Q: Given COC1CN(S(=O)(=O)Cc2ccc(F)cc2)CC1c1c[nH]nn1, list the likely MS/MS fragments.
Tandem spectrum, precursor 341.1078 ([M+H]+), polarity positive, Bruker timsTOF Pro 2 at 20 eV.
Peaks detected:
S [over 30%]: 109.0451 [C7H6F+] / 215.0605 / 277.1466
M [5 to 30%]: 80.0495 [C5H6N+] / 108.0685 [C6H8N2+] / 112.0760 / 142.0331 / 167.0935 / 197.0502 / 217.1146 / 257.1413
W [up to 5%]: 107.0604 [C6H7N2+] / 154.0620 / 191.0983 / 200.0881 / 341.1068 [C14H18FN4O3S+]
CCS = 175.5
